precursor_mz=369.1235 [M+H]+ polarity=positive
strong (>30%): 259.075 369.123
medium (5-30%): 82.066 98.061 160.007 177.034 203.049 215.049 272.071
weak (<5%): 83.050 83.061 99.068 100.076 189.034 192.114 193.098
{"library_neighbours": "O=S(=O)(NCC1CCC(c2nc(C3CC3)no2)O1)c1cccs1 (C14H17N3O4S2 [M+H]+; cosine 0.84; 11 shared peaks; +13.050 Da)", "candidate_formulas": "C15H20N4O5S (+2.1 ppm), C13H22FN2O7P (+3.7 ppm), C11H24F3N2O4PS (+4.3 ppm), C15H21ClN6OS (-6.5 ppm), C11H13F5N8O (+8.1 ppm); 118 CHNOPSFCl formulas within 10 ppm", "formula": "C15H20N4O5S", "groups": "sulfonamide", "smiles": "Cc1noc(C)c1S(=O)(=O)NCC1CCC(c2nc(C3CC3)no2)O1", "name": "N-{[(2R,5S)-5-(3-cyclopropyl-1,2,4-oxadiazol-5-yl)oxolan-2-yl]methyl}-3,5-dimethyl-1,2-oxazole-4-sulfonamide", "instrument": "Bruker timsTOF Pro 2", "collision_energy": "20 eV", "ccs": "179.9"}
